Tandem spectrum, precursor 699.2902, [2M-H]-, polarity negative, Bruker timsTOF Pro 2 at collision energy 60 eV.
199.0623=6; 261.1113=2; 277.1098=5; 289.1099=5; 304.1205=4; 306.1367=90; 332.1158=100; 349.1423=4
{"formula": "C18H18N6O2", "fragments": "349.1423 C18H17N6O2-; 332.1158 C18H14N5O2-; 306.1367 C17H16N5O-; 304.1205 C17H14N5O-; 289.1099 C17H13N4O-; 277.1098 C16H13N4O-; 199.0623 C10H7N4O-", "smiles": "Cc1nc(-c2cccc(NC(=O)c3ccc(CNC(N)=O)cc3)c2)n[nH]1"}
